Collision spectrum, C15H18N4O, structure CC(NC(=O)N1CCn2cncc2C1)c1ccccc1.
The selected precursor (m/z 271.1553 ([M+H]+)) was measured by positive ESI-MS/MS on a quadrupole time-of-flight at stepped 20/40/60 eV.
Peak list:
[77.039 ... 4, 79.055 ... 4, 81.045 ... 39, 95.061 ... 2, 103.055 ... 3, 105.070 ... 14, 122.072 ... 2, 124.087 ... 44, 271.156 ... 100]
